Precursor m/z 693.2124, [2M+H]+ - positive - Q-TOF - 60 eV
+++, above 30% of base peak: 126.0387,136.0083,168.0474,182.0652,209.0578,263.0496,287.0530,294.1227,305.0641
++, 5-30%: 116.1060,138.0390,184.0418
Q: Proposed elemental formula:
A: C14H22N2O4S2
Q: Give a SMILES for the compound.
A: N(CCc1ccc(S(=O)(=O)N2CC(OC(C)C)C2)s1)C(C)=O
Q: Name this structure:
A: N-[2-(5-{[3-(propan-2-yloxy)azetidin-1-yl]sulfonyl}thiophen-2-yl)ethyl]acetamide
